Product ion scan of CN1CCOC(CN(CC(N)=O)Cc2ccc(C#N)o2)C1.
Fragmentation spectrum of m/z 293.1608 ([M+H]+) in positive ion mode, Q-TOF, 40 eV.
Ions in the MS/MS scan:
S [30-100%]: m/z 106.029 [C6H4NO+]
M [5-30%]: m/z 114.093 [C6H12NO+] 78.034 [C5H4N+] 149.071 [C8H9N2O+]
W [0-5%]: m/z 100.073 129.102 [C6H13N2O+] 80.050 [C5H6N+] 113.070 [C5H9N2O+] 111.090 [C6H11N2+] 72.080 [C4H10N+] 78.031
Ion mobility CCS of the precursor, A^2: 161.9
